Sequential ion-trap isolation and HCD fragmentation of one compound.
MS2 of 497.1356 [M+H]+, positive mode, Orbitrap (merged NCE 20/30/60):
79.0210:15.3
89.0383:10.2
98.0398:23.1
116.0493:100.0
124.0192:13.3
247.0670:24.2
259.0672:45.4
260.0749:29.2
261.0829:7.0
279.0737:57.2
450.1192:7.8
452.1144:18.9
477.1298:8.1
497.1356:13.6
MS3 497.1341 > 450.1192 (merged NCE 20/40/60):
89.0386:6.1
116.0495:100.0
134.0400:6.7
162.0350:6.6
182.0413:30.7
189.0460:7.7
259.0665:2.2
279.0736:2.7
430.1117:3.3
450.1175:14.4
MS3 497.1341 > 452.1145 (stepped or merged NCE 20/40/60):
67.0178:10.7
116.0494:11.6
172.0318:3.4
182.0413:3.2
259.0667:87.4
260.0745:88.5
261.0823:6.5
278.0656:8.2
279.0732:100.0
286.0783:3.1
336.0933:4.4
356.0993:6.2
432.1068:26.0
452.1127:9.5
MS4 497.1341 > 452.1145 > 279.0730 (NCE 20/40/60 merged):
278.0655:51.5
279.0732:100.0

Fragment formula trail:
C24H17F4N6O2+ -(CH2FN)-> C23H15F3N5O2+
C24H17F4N6O2+ -(CH3NO)-> C23H14F4N5O+
Question: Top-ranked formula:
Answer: C24H16F4N6O2
Question: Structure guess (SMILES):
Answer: Cc1c(NC(=O)c2cc(C(N)=O)nc3cc(F)ccc23)c(C(F)(F)F)nn1Cc1ccc(C#N)cc1
